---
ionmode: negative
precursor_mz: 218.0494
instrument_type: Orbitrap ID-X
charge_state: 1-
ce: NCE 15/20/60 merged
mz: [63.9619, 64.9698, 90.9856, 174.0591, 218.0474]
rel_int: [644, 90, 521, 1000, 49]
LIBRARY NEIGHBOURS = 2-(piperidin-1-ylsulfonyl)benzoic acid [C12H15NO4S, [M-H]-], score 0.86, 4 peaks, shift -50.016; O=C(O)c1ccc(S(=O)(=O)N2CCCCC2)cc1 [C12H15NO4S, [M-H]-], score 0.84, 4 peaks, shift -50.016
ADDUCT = [M-H]-
FORMULA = C8H13NO4S
FRAGMENTS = 174.0591 C7H12NO2S-, 90.9856 C2H3O2S-, 63.9619 O2S-
SMILES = CC12CCCN1S(=O)(=O)C(C(=O)O)C2
